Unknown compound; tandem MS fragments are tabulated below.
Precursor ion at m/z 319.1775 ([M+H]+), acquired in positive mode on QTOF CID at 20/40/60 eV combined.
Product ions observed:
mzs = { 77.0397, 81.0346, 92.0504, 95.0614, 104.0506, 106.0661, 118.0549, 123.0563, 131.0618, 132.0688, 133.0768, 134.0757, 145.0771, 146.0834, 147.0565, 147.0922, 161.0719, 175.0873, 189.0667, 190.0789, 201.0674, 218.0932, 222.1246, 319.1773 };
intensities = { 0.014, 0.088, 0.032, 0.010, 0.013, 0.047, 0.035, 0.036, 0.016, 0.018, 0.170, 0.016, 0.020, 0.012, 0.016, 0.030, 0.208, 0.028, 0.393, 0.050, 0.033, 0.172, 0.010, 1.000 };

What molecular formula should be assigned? C16H22N4O3
Which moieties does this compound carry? amide, methoxy, tertiary amine, pyrrolidine, furan, pyrazole
Propose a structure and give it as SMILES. COC1CCN(Cc2cn(C)nc2C(=O)NCc2ccoc2)C1
